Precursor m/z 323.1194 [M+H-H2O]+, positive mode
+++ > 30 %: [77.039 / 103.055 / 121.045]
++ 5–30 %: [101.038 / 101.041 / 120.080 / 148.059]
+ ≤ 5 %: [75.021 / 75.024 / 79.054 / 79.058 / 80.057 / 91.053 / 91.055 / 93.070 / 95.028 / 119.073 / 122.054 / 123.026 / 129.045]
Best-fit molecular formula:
C19H17FN2O3
Q: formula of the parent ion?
C19H16FN2O2+
Which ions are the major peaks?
148.059 C9H7FN+; 103.055 C8H7+; 77.039 C6H5+
Q: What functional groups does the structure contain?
amide; alcohol; benzene ring; aryl fluoride
In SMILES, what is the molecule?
O=C(Cc1coc(-c2ccc(F)cc2)n1)NC(CO)c1ccccc1
Which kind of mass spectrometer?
Bruker timsTOF Pro 2
Which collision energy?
60 eV
Collision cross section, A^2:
173.6
